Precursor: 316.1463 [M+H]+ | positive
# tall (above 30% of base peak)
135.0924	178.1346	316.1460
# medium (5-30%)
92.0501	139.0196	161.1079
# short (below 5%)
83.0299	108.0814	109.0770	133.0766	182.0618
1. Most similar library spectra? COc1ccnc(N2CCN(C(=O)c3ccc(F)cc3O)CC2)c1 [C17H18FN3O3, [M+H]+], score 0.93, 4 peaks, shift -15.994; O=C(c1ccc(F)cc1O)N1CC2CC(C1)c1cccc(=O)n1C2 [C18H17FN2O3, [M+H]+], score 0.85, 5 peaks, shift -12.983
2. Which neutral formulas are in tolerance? C19H22ClNO (+0.1 ppm), C17H18FN3O2 (+2.3 ppm), C17H21N3OS (-4.8 ppm), C12H19ClFN7 (+5.0 ppm); 34 CHNOPSFCl formulas within 10 ppm
3. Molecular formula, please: C17H18FN3O2
4. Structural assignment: Cc1ccnc(N2CCN(C(=O)c3c(O)cccc3F)CC2)c1
5. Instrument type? Bruker timsTOF Pro 2
6. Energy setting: 20/40/60 eV combined
7. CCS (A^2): 171.4
